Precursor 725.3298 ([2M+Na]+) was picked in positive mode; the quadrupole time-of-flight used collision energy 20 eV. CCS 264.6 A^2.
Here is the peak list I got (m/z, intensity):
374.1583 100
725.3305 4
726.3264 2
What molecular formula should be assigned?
C19H21N5O2
Write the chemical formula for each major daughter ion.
374.1583 C19H21N5NaO2+
How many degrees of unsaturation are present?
12
